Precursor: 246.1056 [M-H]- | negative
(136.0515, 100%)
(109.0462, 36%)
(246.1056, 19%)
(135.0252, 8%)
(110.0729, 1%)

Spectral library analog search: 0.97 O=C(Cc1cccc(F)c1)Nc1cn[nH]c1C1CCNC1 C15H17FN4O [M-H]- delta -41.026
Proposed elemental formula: C13H14FN3O
State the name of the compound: N-(3,4-dimethyl-1H-pyrazol-5-yl)-2-(3-fluorophenyl)acetamide
Putative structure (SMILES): Cc1n[nH]c(NC(=O)Cc2cccc(F)c2)c1C
Which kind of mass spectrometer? Bruker timsTOF Pro 2
CE: 20 eV
CCS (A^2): 159.2
